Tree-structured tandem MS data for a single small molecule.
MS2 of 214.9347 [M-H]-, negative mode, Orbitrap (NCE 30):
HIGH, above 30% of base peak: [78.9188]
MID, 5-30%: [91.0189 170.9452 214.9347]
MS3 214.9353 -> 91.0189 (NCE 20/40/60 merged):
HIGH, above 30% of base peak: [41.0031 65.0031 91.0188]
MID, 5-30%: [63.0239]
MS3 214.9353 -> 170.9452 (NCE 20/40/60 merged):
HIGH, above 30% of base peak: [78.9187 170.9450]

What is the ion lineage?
C7H4BrO3- -(CHBrO2)-> C6H3O-
C7H4BrO3- -(CO2)-> C6H4BrO-
- Formula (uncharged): C7H5BrO3
- Assigned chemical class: Benzoic acids and derivatives
- Identity: 4-Bromo-3-hydroxybenzoic acid
- SMILES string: O=C(O)c1ccc(Br)c(O)c1
